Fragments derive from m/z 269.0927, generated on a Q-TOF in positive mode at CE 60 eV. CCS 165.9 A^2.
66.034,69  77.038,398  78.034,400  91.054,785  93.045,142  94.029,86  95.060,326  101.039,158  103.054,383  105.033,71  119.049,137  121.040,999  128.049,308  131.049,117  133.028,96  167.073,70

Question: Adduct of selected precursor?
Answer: [M+H]+
Question: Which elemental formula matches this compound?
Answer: C15H12N2O3
Question: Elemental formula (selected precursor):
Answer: C15H13N2O3+
Question: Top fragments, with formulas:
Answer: 128.049 C9H6N+; 121.040 C6H5N2O+; 103.054 C8H7+; 101.039 C8H5+; 95.060 C5H7N2+; 91.054 C7H7+; 78.034 C5H4N+; 77.038 C6H5+
Question: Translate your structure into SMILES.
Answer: O=C1OC(C(=O)Nc2cccnc2)Cc2ccccc21
